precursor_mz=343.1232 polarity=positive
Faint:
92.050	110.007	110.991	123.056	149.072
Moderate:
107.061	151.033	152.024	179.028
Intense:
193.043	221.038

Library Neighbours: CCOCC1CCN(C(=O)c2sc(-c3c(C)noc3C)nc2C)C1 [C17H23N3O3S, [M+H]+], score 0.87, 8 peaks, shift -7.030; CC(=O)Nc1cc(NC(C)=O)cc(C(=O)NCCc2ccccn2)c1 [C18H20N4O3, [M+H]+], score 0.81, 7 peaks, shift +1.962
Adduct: [M+H]+
Neutral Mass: 342.1150
Candidate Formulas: C8H18F4N4O6 (-0.9 ppm), C17H24ClO3P (+2.2 ppm), C17H18N4O2S (+2.6 ppm); 79 CHNOPSFCl formulas within 10 ppm
Formula: C17H18N4O2S
Groups: amide, pyridine, thiazole
Smiles: Cc1nc(-c2c(C)noc2C)sc1C(=O)N(C)Cc1ccccn1
Instrument: Bruker timsTOF Pro 2
Collision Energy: 40 eV
Ccs: 186.4
